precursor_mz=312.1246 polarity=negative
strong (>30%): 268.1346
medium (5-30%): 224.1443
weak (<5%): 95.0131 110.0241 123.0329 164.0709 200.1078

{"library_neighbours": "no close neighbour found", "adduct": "[M-H]-", "candidate_formulas": "C11H25ClN3O3P (-1.1 ppm), C18H19NO4 (+1.5 ppm), C12H20N5O3P (+4.8 ppm), C8H18ClF2N9 (-7.3 ppm); 36 CHNOPSFCl formulas within 10 ppm", "formula": "C18H19NO4", "smiles": "c1(C(=O)N2CCCC2CCc2ccccc2)ccc(C(=O)O)o1", "instrument": "Bruker timsTOF Pro 2", "collision_energy": "20/40/60 eV combined", "ccs": "178.2"}
